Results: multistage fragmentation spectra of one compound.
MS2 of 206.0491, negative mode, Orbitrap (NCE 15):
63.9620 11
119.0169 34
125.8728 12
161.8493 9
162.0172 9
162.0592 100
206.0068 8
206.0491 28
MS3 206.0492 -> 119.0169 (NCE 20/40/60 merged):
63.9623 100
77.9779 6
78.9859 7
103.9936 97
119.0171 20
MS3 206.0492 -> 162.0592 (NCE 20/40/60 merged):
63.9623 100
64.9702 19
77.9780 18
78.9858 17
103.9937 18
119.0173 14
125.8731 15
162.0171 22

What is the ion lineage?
C7H12NO4S- -(C3H5NO2)-> C4H7O2S-
C7H12NO4S- -(CO2)-> C6H12NO2S-
Name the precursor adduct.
[M-H]-
Which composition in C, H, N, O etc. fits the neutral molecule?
C7H13NO4S
Can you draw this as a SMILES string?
CN1CCS(=O)(=O)CC1CC(=O)O
